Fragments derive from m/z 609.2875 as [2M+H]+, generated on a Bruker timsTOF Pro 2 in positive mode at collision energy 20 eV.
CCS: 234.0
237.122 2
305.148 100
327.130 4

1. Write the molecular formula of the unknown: C14H19F3N2O2
2. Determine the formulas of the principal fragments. 305.148 C14H20F3N2O2+
